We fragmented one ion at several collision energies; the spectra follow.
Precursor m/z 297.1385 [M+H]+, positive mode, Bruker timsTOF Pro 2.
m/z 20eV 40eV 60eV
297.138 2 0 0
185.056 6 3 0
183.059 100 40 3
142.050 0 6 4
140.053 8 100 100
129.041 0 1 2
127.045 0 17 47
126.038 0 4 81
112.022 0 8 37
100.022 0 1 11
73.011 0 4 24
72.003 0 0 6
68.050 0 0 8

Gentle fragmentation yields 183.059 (C8H11N2OS+) as the main ion, while stronger fragmentation makes 140.053 (C7H10NS+) the main ion.
Question: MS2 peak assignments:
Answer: 183.059 C8H11N2OS+; 140.053 C7H10NS+; 127.045 C6H9NS+; 126.038 C6H8NS+; 112.022 C5H6NS+; 100.022 C4H6NS+
Question: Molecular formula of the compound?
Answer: C13H20N4O2S
Question: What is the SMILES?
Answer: CCN1CN(C(=O)NCC(C)c2nc(C)cs2)CC1=O
